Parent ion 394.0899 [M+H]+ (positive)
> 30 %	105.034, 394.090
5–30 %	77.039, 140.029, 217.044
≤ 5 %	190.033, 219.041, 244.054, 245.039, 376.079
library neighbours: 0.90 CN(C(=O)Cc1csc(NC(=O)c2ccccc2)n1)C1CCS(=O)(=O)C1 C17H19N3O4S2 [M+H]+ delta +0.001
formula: C17H19N3O4S2
groups: amide; sulfone; benzene ring; thiazole
smiles: CC1(NC(=O)Cc2csc(NC(=O)c3ccccc3)n2)CCS(=O)(=O)C1
instrument: Bruker timsTOF Pro 2
collision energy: 20/40/60 eV combined
ccs: 187.0
